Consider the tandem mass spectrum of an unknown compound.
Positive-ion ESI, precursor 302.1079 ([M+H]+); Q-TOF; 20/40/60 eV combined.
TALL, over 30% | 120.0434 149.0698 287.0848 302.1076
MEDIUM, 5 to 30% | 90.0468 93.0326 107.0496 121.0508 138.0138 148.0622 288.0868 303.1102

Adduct [M+H]+ -> M = 302.1079 - 1.0073 = 301.1006 Da
At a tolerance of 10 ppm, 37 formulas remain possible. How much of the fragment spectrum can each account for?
C11H16FN5O2S -0.8 ppm, 93%
C9H10F3N9 -1.7 ppm, 78%
C14H15N5OS +3.0 ppm, 93%
C10H15N5O6 -5.3 ppm, 47%
C11H19N5OS2 -8.2 ppm, 58%
Rather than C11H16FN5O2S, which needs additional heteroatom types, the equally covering C14H15N5OS is selected (+3.0 ppm, RDBE 10).
Formulas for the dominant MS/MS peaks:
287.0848 C13H13N5OS+, loss of a methyl radical (CH3)
148.0622 C6H6N5+, loss of C8H10OS
121.0508 C5H5N4+, loss of C9H11NOS
90.0468 C7H6+, loss of C7H10N5OS
Assign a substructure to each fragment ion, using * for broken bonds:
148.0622 *N(C)c1ncnc2nc[nH]c12
121.0508 *c1ncnc2nc[nH]c12
90.0468 *Cc1ccc(*)cc1
Verdict: CN(Cc1ccc(S(C)=O)cc1)c1ncnc2nc[nH]c12 (formula C14H15N5OS).
